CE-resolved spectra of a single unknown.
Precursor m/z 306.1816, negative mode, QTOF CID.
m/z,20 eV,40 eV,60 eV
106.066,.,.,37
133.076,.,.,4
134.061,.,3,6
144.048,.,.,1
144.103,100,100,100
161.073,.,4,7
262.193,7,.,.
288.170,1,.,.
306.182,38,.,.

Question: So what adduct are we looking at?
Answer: [M-H]-
Question: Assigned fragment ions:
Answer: 144.103 C7H14NO2-, 106.066 C7H8N-
Question: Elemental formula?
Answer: C16H25N3O3
Question: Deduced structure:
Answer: CC(C)(C)CN(CC(=O)O)C(=O)Cc1cnn2c1CCCC2
